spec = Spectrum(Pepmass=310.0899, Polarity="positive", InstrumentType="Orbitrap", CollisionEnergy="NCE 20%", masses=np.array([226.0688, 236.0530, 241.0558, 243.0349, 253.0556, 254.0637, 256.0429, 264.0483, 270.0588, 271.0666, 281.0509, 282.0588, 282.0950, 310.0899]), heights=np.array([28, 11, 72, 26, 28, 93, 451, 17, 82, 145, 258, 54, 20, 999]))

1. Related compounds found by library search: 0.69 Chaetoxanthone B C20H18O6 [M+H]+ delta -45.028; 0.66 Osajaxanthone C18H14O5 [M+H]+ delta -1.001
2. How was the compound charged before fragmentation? [M+H]+
3. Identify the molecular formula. C18H15NO2S
4. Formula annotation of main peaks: 282.0588 C16H12NO2S+; 281.0509 C16H11NO2S+; 271.0666 C15H13NO2S+; 270.0588 C15H12NO2S+; 256.0429 C14H10NO2S+; 254.0637 C15H12NOS+; 241.0558 C14H11NOS+
5. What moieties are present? benzene ring, thiazole, alkyne
6. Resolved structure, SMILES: C#CCOc1ccc(-c2nc3ccccc3s2)cc1OCC
